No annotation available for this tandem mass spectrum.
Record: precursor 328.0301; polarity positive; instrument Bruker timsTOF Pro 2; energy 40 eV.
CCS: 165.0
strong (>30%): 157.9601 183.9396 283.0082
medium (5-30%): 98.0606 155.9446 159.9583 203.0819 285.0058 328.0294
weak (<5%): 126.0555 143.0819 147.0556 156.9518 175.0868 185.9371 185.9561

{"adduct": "[M+H]+", "neutral_losses": "CH3NO (formamide (or NH3 + CO)) to 283.0082", "formula": "C12H14BrN3O3", "smiles": "NC(=O)C1(O)CCCN(C(=O)c2ccncc2Br)C1", "name": "1-(3-bromopyridine-4-carbonyl)-3-hydroxypiperidine-3-carboxamide"}
